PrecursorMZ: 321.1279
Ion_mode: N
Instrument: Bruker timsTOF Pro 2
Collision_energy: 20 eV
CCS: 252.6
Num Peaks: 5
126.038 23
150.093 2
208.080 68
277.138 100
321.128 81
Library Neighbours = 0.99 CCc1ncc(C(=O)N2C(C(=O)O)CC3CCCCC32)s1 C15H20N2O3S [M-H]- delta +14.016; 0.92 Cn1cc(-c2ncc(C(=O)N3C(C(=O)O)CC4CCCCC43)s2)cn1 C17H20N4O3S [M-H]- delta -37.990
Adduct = [M-H]-
Formula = C16H22N2O3S
Fragments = 277.138 C15H21N2OS-; 208.080 C11H14NOS-; 126.038 C6H8NS-
Smiles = CCCc1ncc(C(=O)N2C(C(=O)O)CC3CCCCC32)s1
